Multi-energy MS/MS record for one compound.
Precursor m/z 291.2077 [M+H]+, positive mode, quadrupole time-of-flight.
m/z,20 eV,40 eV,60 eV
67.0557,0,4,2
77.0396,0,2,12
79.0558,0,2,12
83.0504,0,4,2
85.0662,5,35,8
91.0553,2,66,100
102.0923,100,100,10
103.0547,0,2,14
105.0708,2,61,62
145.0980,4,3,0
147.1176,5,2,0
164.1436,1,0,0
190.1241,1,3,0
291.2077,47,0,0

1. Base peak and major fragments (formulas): 105.0708 C8H9+; 103.0547 C8H7+; 102.0923 C5H12NO+; 85.0662 C5H9O+; 79.0558 C6H7+; 77.0396 C6H5+
2. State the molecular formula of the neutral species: C17H26N2O2
3. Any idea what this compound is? 1-(3-methyl-3-phenylbutan-2-yl)-3-[(oxolan-3-yl)methyl]urea
4. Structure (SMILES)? CC(NC(=O)NCC1CCOC1)C(C)(C)c1ccccc1
